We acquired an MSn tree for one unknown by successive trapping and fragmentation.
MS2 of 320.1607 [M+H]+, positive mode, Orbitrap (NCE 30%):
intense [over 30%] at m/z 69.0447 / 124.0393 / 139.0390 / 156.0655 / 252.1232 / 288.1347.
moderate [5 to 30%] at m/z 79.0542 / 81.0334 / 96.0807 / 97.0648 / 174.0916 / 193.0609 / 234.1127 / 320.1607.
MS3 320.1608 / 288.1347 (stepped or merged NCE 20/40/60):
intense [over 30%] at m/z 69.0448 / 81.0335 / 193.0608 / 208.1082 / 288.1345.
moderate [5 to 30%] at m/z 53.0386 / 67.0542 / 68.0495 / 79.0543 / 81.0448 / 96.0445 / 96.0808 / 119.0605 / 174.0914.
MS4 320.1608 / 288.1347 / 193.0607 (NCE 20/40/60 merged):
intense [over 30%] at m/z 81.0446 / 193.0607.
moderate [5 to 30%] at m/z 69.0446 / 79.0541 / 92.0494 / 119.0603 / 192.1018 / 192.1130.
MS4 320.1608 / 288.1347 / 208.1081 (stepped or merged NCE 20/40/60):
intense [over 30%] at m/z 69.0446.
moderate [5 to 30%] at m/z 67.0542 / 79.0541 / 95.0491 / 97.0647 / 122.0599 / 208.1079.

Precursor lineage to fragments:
C16H22N3O4+, minus CH4O gives C15H18N3O3+, minus C5H4O gives C10H14N3O2+
FORMULA: C16H21N3O4
SMILES: COCc1ccc(C(=O)NC2CC(Cn3ccnc3)CC2O)o1
